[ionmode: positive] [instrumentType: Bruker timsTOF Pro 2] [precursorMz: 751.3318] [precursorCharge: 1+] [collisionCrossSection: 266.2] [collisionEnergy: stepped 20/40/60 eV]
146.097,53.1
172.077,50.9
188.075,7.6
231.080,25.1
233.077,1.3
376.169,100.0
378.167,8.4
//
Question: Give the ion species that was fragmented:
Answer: [2M+H]+
Question: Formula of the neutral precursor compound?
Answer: C19H25N3O3S
Question: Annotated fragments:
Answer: 376.169 C19H26N3O3S+; 172.077 C11H10NO+; 146.097 C10H12N+
Question: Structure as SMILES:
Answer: c12cc(C(=O)NC3CCCN(S(=O)(=O)C4CC4)C3)[nH]c1ccc(C)c2C
